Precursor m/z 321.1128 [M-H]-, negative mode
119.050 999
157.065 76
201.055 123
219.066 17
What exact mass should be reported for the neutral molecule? 322.1205. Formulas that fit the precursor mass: C20H18O4 (-1.3 ppm), C21H19FS (+2.9 ppm), C10H20Cl2N8 (+4.0 ppm); 30 CHNOPSFCl formulas within 5 ppm. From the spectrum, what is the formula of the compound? C20H18O4. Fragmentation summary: 201.055 C12H9O3-; 157.065 C11H9O-; 119.050 C8H7O-. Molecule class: Linear 1,3-diarylpropanoids. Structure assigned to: Isobavachromene. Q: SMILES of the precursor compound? CC1(C)C=Cc2c(ccc(C(=O)C=Cc3ccc(O)cc3)c2O)O1. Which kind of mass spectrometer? Orbitrap ID-X. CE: NCE 45%.
